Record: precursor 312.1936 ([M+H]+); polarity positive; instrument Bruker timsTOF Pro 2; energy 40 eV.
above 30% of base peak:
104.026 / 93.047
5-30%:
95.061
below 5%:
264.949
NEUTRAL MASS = 311.1858
CANDIDATE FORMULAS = C13H30NO5P (+0.5 ppm), C13H30FN3S2 (-0.6 ppm), C16H21N7 (+1.5 ppm), C15H31ClFNS (+4.3 ppm); 20 CHNOPSFCl formulas within 10 ppm
FORMULA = C16H21N7
FRAGMENTS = 104.026 C5H2N3+; 95.061 C5H7N2+
SMILES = CN1CCCC(CNc2cnc(C#N)cn2)C1c1ccnn1C
